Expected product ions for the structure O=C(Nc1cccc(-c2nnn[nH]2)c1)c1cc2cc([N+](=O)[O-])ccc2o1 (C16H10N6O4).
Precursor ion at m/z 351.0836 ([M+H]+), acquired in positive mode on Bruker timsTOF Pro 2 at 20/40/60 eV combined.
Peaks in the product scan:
351.084 (14, C16H11N6O4+), 323.078 (68), 308.067 (55), 291.064 (7), 277.085 (6), 190.014 (43, C9H4NO4+), 174.019 (21, C9H4NO3+), 164.034 (7, C8H6NO3+), 161.024 (9), 160.051 (14), 145.029 (87, C9H5O2+), 144.021 (100), 135.056 (6), 132.056 (8), 118.041 (8), 117.045 (10), 116.026 (8), 90.034 (10, C6H4N+), 89.039 (14, C7H5+), 88.031 (11, C7H4+)
Collision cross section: 192.9
